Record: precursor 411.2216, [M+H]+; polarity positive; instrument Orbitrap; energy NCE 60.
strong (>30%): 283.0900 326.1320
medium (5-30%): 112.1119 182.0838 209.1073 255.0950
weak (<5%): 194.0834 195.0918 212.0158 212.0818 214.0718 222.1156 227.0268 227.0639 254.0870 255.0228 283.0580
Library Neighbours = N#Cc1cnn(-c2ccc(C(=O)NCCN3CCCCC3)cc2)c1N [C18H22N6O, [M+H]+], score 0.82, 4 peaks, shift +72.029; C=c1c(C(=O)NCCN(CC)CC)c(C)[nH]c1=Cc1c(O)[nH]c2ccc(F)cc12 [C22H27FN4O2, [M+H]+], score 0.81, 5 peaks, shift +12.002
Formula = C23H30N4OS
Smiles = O=C(NCCN1CCCCC1)c1ccc(-c2ccc(N3CCSCC3)nc2)cc1
Name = N-[2-(PIPERIDIN-1-YL)ETHYL]-4-[6-(THIOMORPHOLIN-4-YL)PYRIDIN-3-YL]BENZAMIDE
